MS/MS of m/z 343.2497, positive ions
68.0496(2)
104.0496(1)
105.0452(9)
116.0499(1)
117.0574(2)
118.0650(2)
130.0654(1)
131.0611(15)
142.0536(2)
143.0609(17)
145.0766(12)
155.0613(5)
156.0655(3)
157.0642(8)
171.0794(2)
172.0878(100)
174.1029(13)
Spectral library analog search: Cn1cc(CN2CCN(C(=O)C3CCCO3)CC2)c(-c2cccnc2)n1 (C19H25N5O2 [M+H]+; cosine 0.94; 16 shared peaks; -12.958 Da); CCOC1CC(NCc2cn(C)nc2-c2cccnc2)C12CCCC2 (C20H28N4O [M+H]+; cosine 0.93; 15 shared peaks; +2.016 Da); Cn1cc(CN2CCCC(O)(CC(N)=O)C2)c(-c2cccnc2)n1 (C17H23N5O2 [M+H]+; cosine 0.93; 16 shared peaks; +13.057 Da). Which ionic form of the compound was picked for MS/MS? [M+H]+. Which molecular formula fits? C20H30N4O. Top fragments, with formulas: 174.1029 C10H12N3+; 172.0878 C10H10N3+; 155.0613 C10H7N2+; 145.0766 C9H9N2+; 143.0609 C9H7N2+; 131.0611 C8H7N2+; 105.0452 C6H5N2+. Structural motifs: secondary amine, pyridine, pyrazole. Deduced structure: c1cncc(-c2nn(C)cc2CNC2CCOC(C(CC)CC)C2)c1. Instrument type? Bruker timsTOF Pro 2. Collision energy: 40 eV. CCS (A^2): 184.5.
